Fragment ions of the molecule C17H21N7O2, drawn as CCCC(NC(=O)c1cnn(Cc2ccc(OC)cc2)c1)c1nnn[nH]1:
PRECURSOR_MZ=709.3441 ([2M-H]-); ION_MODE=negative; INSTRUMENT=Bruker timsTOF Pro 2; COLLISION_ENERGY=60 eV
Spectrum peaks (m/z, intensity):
strong (>30%): 354.168 [C17H20N7O2-] 230.094 [C12H12N3O2-]
medium (5-30%): 248.126 [C10H14N7O-]
weak (<5%): 220.120 123.067 [C5H7N4-]
CCS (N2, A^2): 275.7
